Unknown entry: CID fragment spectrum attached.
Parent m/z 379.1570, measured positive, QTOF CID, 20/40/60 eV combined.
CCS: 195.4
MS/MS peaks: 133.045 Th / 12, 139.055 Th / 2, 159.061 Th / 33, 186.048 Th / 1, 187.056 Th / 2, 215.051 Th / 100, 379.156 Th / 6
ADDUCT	[M+H]+
FORMULA	C21H19FN4O2
SMILES	O=C(c1ccc(Oc2ccc(F)cc2)cc1)N1CCN(c2ncccn2)CC1
NAME	2-{4-[4-(4-fluorophenoxy)benzoyl]piperazin-1-yl}pyrimidine
